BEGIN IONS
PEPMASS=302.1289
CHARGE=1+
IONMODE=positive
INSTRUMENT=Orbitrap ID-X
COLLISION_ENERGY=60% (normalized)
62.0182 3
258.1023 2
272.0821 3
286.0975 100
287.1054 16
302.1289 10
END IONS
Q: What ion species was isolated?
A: [M+H]+
Q: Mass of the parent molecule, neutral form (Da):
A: 301.1215
Q: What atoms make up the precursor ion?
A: C19H16N3O+
Q: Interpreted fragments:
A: 287.1054 C18H13N3O+; 286.0975 C18H12N3O+; 272.0821 C17H10N3O+
Q: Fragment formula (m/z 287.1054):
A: C18H13N3O+
Q: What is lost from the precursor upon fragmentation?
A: CH3 (a methyl radical) to 287.1054
Q: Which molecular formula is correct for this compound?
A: C19H15N3O
Q: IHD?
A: 14
Q: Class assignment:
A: Diazanaphthalenes
Q: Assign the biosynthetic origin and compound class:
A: Alkaloids > Tryptophan alkaloids
Q: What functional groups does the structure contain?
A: lactam; aniline nitrogen; benzene ring
Q: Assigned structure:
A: CN1C2=C3N=c4ccccc4=C3CCN2C(=O)c2ccccc21
Q: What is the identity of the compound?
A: Dehydroevodiamine
